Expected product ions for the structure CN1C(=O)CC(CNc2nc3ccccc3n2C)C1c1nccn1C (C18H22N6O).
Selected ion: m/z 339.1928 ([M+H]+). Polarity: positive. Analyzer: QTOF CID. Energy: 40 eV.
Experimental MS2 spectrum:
{"msms": [[160.0874, 100, "C9H10N3+"], [110.0606, 67, "C6H8NO+"], [148.0874, 44, "C8H10N3+"], [149.0715, 33, "C8H9N2O+"], [186.1032, 20, "C11H12N3+"], [121.0766, 18, "C7H9N2+"], [83.0612, 18, "C4H7N2+"], [161.0833, 15, "C8H9N4+"], [227.1297, 7, "C13H15N4+"], [180.1136, 7, "C9H14N3O+"], [192.1136, 7, "C10H14N3O+"], [214.0981, 6, "C12H12N3O+"], [133.0765, 5, "C8H9N2+"], [82.0660, 5, "C5H8N+"], [198.1032, 5, "C12H12N3+"], [174.0665, 4, "C9H8N3O+"], [119.0608, 2, "C7H7N2+"], [132.0689, 2, "C8H8N2+"]]}
